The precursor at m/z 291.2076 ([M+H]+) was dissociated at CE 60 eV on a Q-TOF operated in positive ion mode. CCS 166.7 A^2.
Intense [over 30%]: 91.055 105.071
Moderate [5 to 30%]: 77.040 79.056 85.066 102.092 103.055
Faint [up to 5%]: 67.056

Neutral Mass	290.1994
Precursor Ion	C17H27N2O2+
Diagnostic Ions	77.040 = phenyl
Formula	C17H26N2O2
Rdbe	6
Groups	urea, benzene ring
Smiles	CC(NC(=O)NCC1CCOC1)C(C)(C)c1ccccc1
Name	1-(3-methyl-3-phenylbutan-2-yl)-3-[(oxolan-3-yl)methyl]urea
